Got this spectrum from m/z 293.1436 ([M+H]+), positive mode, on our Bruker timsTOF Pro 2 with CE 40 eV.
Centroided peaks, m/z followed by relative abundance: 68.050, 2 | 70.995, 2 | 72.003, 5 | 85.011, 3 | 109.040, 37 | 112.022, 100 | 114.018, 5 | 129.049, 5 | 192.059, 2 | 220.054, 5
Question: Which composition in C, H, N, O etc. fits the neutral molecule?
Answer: C14H20N4OS
Question: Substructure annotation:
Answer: amide, pyrazole, thiazole
Question: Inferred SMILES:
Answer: c1(CNC(=O)c2cc(C)n(C(C)(C)C)n2)nc(C)cs1
